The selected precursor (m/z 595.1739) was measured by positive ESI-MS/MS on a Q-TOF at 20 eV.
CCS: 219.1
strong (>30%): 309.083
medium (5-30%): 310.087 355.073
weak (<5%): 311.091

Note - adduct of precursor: [2M+Na]+
Formula: C13H13F3N2O2
